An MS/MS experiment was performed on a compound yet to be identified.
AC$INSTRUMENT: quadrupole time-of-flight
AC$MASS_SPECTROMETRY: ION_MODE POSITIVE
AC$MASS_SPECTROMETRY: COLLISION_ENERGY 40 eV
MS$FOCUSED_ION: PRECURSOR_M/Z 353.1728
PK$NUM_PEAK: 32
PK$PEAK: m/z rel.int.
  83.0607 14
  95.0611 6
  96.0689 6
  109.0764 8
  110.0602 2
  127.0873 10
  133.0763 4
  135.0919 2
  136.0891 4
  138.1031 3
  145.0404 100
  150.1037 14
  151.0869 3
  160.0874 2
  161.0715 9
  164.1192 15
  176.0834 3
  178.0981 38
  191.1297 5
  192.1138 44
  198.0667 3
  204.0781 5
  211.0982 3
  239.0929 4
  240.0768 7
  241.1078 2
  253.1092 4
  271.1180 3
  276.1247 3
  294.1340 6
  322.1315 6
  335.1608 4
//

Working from [M+H]+: M = 353.1728 - 1.0073 = 352.1655 Da.
formula_candidates=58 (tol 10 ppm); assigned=C18H20N6O2; error=+2.1 ppm; rdbe=12
MS2 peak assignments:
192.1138 C10H14N3O+, loss of C8H7N3O
178.0981 C9H12N3O+, loss of C9H9N3O
164.1192 C9H14N3+, loss of C9H7N3O2
150.1037 C8H12N3+, loss of C10H9N3O2
145.0404 C8H5N2O+, loss of C10H16N4O
127.0873 C6H11N2O+, loss of C12H10N4O
83.0607 C4H7N2+, loss of C14H14N4O2
Bond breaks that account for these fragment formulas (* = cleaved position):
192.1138 *C1CCC(=O)N(C)C1c1nccn1C
145.0404 *C(=O)c1n[nH]c2ccccc12
127.0873 *NC1CCC(=O)N(C)C1*
83.0607 *c1nccn1C
We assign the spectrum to N-[(2R,3R)-1-methyl-2-(1-methyl-1H-imidazol-2-yl)-6-oxopiperidin-3-yl]-1H-indazole-3-carboxamide, formula C18H20N6O2, SMILES CN1C(=O)CCC(NC(=O)c2n[nH]c3ccccc23)C1c1nccn1C.
Be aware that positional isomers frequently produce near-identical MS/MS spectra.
